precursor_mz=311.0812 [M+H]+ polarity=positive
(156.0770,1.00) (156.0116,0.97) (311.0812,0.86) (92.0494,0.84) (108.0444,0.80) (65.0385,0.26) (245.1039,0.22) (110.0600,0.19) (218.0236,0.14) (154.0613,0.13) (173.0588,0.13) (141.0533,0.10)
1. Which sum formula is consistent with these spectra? C12H14N4O4S
2. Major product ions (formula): 156.0770 C6H10N3O2+; 156.0116 C6H6NO2S+; 92.0494 C6H6N+
3. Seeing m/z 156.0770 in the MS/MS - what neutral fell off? C6H5NO2S
4. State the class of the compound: Benzene and substituted derivatives / Benzenesulfonamides
5. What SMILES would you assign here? COc1cc(NS(=O)(=O)c2ccc(N)cc2)nc(OC)n1
6. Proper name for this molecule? sulfadimethoxine
7. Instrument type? Orbitrap ID-X
8. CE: NCE 20/30/60 merged
